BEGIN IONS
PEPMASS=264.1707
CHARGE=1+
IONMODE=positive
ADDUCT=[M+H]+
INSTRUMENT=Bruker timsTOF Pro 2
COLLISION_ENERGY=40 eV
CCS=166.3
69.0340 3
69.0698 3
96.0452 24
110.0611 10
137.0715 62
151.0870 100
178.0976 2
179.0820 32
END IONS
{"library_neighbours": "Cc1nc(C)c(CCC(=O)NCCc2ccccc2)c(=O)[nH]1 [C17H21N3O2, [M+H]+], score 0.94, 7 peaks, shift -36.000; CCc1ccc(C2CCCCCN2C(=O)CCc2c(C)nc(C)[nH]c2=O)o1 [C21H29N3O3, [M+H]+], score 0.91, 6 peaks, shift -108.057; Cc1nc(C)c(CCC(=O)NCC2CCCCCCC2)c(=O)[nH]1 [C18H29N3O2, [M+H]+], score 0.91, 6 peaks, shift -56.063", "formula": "C14H21N3O2", "smiles": "Cc1nc(C)c(CCC(=O)NC(C)C2CC2)c(=O)[nH]1"}
